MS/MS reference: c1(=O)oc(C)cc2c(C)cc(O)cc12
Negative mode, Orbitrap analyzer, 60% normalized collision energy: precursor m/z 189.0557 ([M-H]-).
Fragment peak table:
pic 146.037 / 100
pic 105.035 / 71
pic 81.034 / 54
pic 159.045 / 49
pic 189.055 / 46
pic 41.003 / 41
pic 133.066 / 36
pic 118.042 / 28
pic 147.045 / 26
pic 63.024 / 24
pic 145.030 / 22
pic 174.032 / 15
pic 119.050 / 13
pic 65.003 / 11
pic 91.055 / 10
pic 161.061 / 9
pic 188.048 / 8
pic 103.055 / 7
pic 149.024 / 6
pic 107.014 / 6
